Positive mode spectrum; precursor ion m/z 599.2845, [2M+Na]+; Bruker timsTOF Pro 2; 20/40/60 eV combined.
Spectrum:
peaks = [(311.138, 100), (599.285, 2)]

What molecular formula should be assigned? C16H20N2O3. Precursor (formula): C32H40N4NaO6+. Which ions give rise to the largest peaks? 311.138 C16H20N2NaO3+.
